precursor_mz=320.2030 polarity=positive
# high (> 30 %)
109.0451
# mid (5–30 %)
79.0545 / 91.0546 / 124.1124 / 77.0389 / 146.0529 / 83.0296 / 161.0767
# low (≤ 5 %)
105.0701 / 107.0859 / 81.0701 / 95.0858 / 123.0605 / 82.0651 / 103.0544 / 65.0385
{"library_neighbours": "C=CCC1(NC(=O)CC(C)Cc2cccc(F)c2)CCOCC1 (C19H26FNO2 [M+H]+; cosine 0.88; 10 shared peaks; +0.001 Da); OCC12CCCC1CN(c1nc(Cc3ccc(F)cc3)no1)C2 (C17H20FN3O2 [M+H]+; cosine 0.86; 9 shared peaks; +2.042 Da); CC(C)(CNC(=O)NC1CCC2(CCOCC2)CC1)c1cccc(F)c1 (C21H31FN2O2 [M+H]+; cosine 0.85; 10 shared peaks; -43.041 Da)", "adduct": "[M+H]+", "neutral_mass": "319.1948", "candidate_formulas": "C19H26FNO2 (+3.0 ppm), C14H27ClFN5 (+5.7 ppm), C14H24F3N5 (-8.3 ppm); 13 CHNOPSFCl formulas within 10 ppm", "formula": "C19H26FNO2", "rdbe": "7", "smiles": "CC(CC(=O)N1CC2CCC1C(CO)C2)Cc1cccc(F)c1", "name": "4-(3-fluorophenyl)-1-[6-(hydroxymethyl)-2-azabicyclo[2.2.2]octan-2-yl]-3-methylbutan-1-one", "instrument": "Bruker timsTOF Pro 2", "collision_energy": "60 eV", "ccs": "174.1"}
